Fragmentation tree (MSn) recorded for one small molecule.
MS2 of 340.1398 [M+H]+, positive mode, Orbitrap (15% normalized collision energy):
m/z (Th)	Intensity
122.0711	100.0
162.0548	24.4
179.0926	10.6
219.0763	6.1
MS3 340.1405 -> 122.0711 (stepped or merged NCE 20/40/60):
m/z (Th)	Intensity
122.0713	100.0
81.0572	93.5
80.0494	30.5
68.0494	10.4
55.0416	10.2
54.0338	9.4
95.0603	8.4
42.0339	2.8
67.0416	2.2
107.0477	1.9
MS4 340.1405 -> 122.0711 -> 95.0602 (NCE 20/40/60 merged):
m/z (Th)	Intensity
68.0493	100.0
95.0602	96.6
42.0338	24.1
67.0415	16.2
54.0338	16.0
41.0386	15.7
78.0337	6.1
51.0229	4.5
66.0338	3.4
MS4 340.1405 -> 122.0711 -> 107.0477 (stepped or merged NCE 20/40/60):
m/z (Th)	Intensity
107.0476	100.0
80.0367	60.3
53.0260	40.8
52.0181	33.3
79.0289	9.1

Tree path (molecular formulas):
C17H18N5O3+ -(C11H10N2O3)-> C6H8N3+ -(CHN)-> C5H7N2+
C17H18N5O3+ -(C11H10N2O3)-> C6H8N3+ -(CH3)-> C5H5N3+
formula	C17H17N5O3
smiles	Cn1cccc1-c1noc(CNC(=O)CNC(=O)c2ccccc2)n1
